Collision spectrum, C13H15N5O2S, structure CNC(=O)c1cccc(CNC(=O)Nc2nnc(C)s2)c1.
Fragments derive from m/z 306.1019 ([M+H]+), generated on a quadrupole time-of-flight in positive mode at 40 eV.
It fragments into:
No.	mass	RA [%]	annotation
1	191.0821	6	C10H11N2O2+
2	160.0394	21	C9H6NO2+
3	148.0761	11	C9H10NO+
4	142.0070	3	C4H4N3OS+
5	134.0605	3	C8H8NO+
6	132.0450	3	C8H6NO+
7	119.0498	9	C8H7O+
8	116.0282	100	C3H6N3S+
9	99.0012	9	C3H3N2S+
10	91.0546	3	C7H7+
11	89.0387	5	C7H5+
12	75.0010	21
CCS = 164.8
